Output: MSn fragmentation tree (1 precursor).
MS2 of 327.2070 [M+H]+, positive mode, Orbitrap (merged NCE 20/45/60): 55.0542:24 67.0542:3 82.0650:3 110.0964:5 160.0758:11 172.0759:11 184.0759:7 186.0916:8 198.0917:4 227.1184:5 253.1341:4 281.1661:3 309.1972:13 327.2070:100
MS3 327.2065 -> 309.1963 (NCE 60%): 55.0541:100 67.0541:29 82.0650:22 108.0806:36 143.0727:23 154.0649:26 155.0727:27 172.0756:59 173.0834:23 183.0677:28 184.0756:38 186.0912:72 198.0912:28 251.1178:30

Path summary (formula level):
C20H27N2O2+ -(H2O)-> C20H25N2O+
- Proposed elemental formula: C20H26N2O2
- How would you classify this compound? Cinchona alkaloids
- Natural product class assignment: Alkaloids / Tryptophan alkaloids
- Structure, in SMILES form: CCC1CN2CCC1CC2C(O)c1ccnc2ccc(OC)cc12
